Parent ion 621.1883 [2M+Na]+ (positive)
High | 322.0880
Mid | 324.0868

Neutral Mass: 299.0991
Formula: C14H18FNO3S
Precursor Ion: C28H36F2N2NaO6S2+
Fragments: 322.0880 C14H18FNNaO3S+
Instrument: Bruker timsTOF Pro 2
Collision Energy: stepped 20/40/60 eV
Ccs: 234.7
